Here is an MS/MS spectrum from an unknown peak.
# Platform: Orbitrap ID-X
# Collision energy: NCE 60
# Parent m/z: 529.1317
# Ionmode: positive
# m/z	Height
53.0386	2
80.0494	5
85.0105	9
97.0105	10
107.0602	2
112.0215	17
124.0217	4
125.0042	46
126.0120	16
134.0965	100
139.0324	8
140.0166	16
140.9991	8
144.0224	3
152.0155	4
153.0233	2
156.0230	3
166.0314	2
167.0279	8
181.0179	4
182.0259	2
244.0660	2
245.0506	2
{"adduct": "[M]+", "formula": "C23H25N6O5S2+", "groups": "carboxylic acid, amide, lactam, aniline nitrogen, thioether, pyridine, thiazole", "smiles": "CON=C(C(=O)NC1C(=O)N2C(C(=O)O)=C(C[n+]3cccc4c3CCCC4)CSC12)c1csc(N)n1", "name": "Cefquinome"}
